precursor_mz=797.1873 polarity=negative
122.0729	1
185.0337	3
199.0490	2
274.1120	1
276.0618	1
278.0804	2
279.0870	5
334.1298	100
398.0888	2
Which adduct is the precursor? [2M-H]-
Anyone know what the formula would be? C16H16F3N5O2S
Precursor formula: C32H31F6N10O4S2-
double_bond_equivalents: 10
Annotated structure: CN1CCN(S(=O)(=O)c2ccc(C(F)(F)F)cc2C#N)CC1c1ncc[nH]1
MS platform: Bruker timsTOF Pro 2
Collision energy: 20/40/60 eV combined
CCS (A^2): 241.9
